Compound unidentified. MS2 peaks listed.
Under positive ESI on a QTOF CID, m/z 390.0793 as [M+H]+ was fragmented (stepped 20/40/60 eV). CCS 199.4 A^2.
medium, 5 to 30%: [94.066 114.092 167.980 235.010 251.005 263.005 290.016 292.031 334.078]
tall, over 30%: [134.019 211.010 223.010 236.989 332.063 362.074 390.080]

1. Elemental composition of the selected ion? C17H17ClN5O2S+
2. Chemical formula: C17H16ClN5O2S
3. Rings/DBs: 12
4. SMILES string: CC1(Cn2cc(C(=O)Nc3nc(-c4ccc(Cl)cc4)cs3)nn2)COC1
